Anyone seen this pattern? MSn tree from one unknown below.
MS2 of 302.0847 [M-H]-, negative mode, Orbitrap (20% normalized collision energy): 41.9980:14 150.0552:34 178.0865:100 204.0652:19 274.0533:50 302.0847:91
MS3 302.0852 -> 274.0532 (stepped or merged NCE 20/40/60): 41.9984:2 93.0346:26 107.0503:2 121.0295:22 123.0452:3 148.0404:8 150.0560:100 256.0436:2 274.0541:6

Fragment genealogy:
C16H16NO3S- -(C2H4)-> C14H12NO3S-
- Molecular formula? C16H17NO3S
- Structure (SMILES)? O=C(Cc1cccs1)NCC1(O)CCOc2ccccc21
